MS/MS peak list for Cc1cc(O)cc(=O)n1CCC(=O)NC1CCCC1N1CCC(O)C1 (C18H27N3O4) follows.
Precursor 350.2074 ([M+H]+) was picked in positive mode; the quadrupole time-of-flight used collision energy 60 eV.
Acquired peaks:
mz,intensity,formula
67.055,11,C5H7+
72.045,32,C3H6NO+
84.082,100,C5H10N+
108.045,2,C6H6NO+
126.055,26,C6H8NO2+
138.092,32,C8H12NO+
154.124,8,C9H16NO+
CCS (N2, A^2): 178.7
